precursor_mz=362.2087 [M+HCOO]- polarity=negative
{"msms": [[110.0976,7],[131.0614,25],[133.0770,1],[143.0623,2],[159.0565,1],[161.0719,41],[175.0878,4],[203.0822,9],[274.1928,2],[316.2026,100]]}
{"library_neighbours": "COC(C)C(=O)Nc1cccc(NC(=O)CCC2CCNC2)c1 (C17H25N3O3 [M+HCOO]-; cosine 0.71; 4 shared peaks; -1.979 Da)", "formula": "C18H27N3O2", "fragments": "316.2026 C18H26N3O2-, 203.0822 C11H11N2O2-, 175.0878 C10H11N2O-, 161.0719 C9H9N2O-, 131.0614 C8H7N2-, 110.0976 C7H12N-", "smiles": "CC(=O)Nc1ccc(C)cc1NCC(=O)N1C(C)CCCC1C", "name": "N-(2-{[2-(2,6-dimethylpiperidin-1-yl)-2-oxoethyl]amino}-4-methylphenyl)acetamide", "instrument": "Bruker timsTOF Pro 2", "collision_energy": "stepped 20/40/60 eV", "ccs": "185.9"}
